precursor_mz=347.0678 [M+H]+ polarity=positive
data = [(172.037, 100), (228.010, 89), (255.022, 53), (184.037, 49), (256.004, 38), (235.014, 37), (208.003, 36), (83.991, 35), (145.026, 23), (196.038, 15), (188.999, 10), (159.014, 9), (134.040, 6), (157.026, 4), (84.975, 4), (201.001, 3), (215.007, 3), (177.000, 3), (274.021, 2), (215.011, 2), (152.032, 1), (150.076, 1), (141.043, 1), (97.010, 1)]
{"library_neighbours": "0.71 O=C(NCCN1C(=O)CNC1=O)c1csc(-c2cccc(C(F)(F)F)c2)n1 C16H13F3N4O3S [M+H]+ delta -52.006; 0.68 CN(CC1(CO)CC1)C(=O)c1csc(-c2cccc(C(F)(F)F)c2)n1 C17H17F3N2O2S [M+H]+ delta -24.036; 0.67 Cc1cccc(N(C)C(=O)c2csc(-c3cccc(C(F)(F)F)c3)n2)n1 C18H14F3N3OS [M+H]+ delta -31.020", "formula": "C14H13F3N2O3S", "precursor_ion": "C14H14F3N2O3S+", "smiles": "O=C(NC(CO)CO)c1csc(-c2cccc(C(F)(F)F)c2)n1", "instrument": "Bruker timsTOF Pro 2", "collision_energy": "60 eV", "ccs": "177.8"}
